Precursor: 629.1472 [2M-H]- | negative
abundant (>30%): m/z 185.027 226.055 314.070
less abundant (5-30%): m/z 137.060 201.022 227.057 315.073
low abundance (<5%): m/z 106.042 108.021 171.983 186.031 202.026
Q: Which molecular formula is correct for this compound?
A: C13H17NO6S
Q: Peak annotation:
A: 314.070 C13H16NO6S-; 226.055 C10H12NO3S-; 185.027 C8H9O3S-
Q: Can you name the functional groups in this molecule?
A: carboxylic acid; sulfonamide; benzene ring; morpholine
Q: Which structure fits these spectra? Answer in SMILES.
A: CCOc1ccc(S(=O)(=O)N2CCOCC2C(=O)O)cc1
Q: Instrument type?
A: Bruker timsTOF Pro 2
Q: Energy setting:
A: 20/40/60 eV combined
Q: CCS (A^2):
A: 228.3
